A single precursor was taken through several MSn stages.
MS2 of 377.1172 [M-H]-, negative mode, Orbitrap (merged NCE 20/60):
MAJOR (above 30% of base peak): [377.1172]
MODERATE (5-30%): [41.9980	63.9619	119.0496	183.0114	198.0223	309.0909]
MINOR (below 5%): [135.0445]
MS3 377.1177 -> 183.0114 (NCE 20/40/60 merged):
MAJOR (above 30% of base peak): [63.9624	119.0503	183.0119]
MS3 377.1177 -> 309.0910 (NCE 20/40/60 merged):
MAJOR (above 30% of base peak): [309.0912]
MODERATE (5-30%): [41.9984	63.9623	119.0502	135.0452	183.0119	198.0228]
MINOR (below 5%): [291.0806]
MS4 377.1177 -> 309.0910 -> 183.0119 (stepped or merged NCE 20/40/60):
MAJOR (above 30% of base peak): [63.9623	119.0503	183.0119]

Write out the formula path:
C18H21N2O5S- -(C10H14N2O2)-> C8H7O3S-
C18H21N2O5S- -(C4H4O)-> C14H17N2O4S- -(C6H10N2O)-> C8H7O3S-
formula: C18H22N2O5S
smiles: C1CC(C(=O)NS(=O)(=O)c2ccc3c(c2)CCO3)CCN1C(=O)C1CC1
